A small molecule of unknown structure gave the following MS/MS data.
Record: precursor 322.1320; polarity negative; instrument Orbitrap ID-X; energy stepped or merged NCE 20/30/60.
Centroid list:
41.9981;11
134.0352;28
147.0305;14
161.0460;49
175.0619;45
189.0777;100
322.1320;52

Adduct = [M-H]-
Formula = C17H17N5O2
Smiles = C1Cc2nc3ncn(CC(=O)NCc4ccccc4)c(=O)c3n2C1
